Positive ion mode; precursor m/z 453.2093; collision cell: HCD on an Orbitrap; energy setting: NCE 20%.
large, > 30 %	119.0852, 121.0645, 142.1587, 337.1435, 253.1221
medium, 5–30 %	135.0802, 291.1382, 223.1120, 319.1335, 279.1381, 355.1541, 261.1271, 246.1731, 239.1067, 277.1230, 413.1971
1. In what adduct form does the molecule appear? [M+H]+
2. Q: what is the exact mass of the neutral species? 452.2010
3. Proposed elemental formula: C24H30F2O6
4. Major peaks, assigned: 337.1435 C21H21O4+, 121.0645 C8H9O+, 119.0852 C9H11+
5. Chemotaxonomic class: Lipids and lipid-like molecules > Steroids and steroid derivatives > Hydroxysteroids
6. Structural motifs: ketone; alcohol; steroid-type tetracycle
7. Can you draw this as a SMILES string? C12CC3OC(C)(C)OC3(C(=O)CO)C1(C)CC(O)C1(F)C2CC(F)C2=CC(=O)C=CC21C
8. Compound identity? Fluocinolone acetonide
